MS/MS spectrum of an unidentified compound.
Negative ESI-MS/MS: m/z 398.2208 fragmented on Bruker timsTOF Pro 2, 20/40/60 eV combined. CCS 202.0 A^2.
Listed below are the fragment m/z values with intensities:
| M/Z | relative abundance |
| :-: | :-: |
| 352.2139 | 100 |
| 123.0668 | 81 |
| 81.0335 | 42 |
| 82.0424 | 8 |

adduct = [M+HCOO]-
neutral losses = CH2O2 (formic acid from the adduct) to 352.2139
formula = C20H27N5O
groups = urea, benzene ring
smiles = O=C(NCCc1ccc(C2CCCCC2)cc1)N1CCn2ncnc2C1
name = N-[2-(4-cyclohexylphenyl)ethyl]-5H,6H,7H,8H-[1,2,4]triazolo[1,5-a]pyrazine-7-carboxamide
